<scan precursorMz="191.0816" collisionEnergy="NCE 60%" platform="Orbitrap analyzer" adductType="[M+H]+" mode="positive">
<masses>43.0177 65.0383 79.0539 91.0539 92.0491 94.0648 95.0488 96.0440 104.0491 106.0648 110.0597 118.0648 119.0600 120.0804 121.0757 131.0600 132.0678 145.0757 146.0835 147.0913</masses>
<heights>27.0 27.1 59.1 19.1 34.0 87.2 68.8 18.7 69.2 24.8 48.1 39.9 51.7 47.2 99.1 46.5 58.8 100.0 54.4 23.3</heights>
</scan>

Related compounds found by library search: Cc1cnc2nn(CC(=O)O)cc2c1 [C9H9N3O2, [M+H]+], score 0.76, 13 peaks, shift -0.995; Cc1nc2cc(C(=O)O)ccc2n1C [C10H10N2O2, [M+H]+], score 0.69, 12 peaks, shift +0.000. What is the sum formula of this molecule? C10H10N2O2. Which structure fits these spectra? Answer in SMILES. Cc1nn2c(C)cccc2c1C(=O)O.
